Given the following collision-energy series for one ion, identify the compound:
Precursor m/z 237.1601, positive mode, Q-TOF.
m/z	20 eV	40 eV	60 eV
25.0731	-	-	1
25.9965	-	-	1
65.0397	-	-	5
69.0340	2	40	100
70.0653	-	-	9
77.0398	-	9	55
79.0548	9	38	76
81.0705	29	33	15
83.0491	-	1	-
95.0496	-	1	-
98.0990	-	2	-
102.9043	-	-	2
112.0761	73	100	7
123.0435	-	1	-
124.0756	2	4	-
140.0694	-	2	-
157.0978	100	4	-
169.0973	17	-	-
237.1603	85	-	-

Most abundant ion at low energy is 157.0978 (C7H13N2O2+); at high energy it is 69.0340 (C4H5O+).
{"adduct": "[M+H-CH3OH]+", "fragments": "169.0973 C8H13N2O2+; 157.0978 C7H13N2O2+; 112.0761 C6H10NO+; 81.0705 C6H9+; 79.0548 C6H7+; 77.0398 C6H5+; 69.0340 C4H5O+", "formula": "C14H24N2O3", "smiles": "COC1(CCNC(=O)C2CC(C)CC(=O)N2)CCC1"}
